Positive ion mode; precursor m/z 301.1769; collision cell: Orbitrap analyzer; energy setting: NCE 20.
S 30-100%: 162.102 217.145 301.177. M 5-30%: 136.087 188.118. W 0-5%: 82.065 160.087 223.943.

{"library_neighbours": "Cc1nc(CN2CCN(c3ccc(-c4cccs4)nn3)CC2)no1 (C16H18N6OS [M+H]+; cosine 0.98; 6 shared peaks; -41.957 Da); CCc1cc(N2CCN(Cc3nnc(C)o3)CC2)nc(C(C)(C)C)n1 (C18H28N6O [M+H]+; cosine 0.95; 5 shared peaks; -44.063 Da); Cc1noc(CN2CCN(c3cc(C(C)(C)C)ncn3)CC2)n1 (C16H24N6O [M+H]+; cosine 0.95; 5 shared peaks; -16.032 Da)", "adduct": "[M+H]+", "formula": "C15H20N6O", "smiles": "Cc1nc(CN2CCN(c3ccc(C4CC4)nn3)CC2)no1"}
